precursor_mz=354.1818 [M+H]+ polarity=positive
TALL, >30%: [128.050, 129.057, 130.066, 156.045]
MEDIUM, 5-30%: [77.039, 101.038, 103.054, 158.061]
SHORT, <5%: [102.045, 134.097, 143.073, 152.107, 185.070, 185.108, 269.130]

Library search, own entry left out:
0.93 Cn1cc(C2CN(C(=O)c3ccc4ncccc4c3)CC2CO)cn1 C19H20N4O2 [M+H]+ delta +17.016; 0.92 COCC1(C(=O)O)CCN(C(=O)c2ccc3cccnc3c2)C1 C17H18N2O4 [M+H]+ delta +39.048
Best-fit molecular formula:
C20H23N3O3
Diagnostic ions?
77.039 = phenyl
What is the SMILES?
NC(=O)C1CCOC1C1CCN(C(=O)c2ccc3ncccc3c2)CC1
Instrument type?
Bruker timsTOF Pro 2
Which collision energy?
60 eV
CCS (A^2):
190.4
